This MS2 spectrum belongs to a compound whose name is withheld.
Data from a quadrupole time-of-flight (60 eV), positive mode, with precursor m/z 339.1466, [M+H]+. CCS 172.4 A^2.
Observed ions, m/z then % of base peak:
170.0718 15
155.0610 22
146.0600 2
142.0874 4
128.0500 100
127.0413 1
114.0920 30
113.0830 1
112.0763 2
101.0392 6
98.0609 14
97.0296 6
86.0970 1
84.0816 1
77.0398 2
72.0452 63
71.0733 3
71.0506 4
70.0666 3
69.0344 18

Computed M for [M+H]+: 339.1466 - 1.0073 = 338.1393
Considering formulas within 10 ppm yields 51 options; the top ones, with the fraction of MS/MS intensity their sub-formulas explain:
C16H23N2O4P -0.7 ppm, 100%
C15H19FN4O4 +0.9 ppm, 100%
C18H18N4O3 +4.2 ppm, 100%
Equal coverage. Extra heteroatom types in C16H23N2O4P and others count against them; C18H18N4O3 stands (+4.2 ppm, RDBE 12).
Product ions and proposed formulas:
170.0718 C10H8N3+, loss of C8H11NO3
128.0500 C9H6N+, loss of C9H13N3O3
114.0920 C6H12NO+, loss of C12H7N3O2
72.0452 C3H6NO+, loss of C15H13N3O2
69.0344 C4H5O+, loss of C14H14N4O2
Which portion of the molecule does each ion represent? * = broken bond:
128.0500 *c1nccc2ccccc12
114.0920 *CCC(*)C(=O)N(C)C
72.0452 *C(=O)N(C)C
69.0344 *C1CCC(*)O1
Identified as (2R,5S)-5-[3-(isoquinolin-1-yl)-1,2,4-oxadiazol-5-yl]-N,N-dimethyloxolane-2-carboxamide (C18H18N4O3); SMILES: CN(C)C(=O)C1CCC(c2nc(-c3nccc4ccccc34)no2)O1
